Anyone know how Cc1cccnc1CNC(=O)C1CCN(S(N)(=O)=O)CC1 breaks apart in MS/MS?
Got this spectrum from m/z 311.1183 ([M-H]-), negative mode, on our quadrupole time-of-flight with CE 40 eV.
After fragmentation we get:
77.966 20 NO2S-
127.087 100 C6H11N2O-
232.146 36 C13H18N3O-
CCS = 180.5
